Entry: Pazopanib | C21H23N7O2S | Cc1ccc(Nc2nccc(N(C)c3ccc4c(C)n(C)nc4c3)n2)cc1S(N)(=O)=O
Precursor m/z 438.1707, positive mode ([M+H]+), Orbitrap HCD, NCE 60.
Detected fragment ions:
strong (>30%): 357.181 [C21H21N6+] 341.151 [C20H17N6+] 342.158 [C20H18N6+] 327.135
medium (5-30%): 328.155 56.049 184.087 302.140
